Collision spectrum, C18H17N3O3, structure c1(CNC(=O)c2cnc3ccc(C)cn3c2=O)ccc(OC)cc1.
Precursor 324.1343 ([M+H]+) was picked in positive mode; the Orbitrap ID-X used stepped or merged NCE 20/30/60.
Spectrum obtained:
M/Z;Abundance
110.060;150
119.060;46
121.065;999
136.076;127
137.071;45
161.071;124
189.066;178
324.134;611
